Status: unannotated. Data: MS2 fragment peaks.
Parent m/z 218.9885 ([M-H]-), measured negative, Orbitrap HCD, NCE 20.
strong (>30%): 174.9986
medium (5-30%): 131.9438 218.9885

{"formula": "C8H9ClO3S", "smiles": "s1c(C(=O)O)cc(OC(C)C)c1Cl", "name": "5-Chloro-4-isopropoxythiophene-2-carboxylic acid"}
